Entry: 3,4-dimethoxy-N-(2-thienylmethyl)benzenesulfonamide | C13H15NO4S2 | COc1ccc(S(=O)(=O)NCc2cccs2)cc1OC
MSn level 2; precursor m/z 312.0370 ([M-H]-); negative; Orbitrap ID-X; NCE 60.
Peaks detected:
**DOMINANT** 82.9955 [C4H3S-], 64.9697 [HO2S-]
**INTERMEDIATE** 139.0397, 63.9621 [O2S-]
